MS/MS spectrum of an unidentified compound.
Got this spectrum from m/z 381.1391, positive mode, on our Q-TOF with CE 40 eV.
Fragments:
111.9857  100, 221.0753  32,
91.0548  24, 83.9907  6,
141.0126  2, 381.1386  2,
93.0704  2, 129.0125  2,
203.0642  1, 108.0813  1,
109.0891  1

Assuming [M+H]+, subtracting the adduct gives 381.1391 - 1.0073 = 380.1318 Da for the neutral.
Of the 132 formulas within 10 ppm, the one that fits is C20H20N4O2S (+3.0 ppm, RDBE 13).
Fragment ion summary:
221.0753 C11H13N2OS+, loss of C9H8N2O
111.9857 C4H2NOS+, loss of C16H19N3O
91.0548 C7H7+, loss of C13H14N4O2S; benzyl/tropylium
83.9907 C3H2NS+, loss of C17H19N3O2
Each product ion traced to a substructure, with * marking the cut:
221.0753 *C12CCCC1CN(C(=O)c1ccsn1)C2
111.9857 *C(=O)c1ccsn1
91.0548 *Cc1ccccc1
83.9907 *c1ccsn1
Confirmed: O=C(c1ccsn1)N1CC2CCCC2(c2nc(Cc3ccccc3)no2)C1 (C20H20N4O2S).
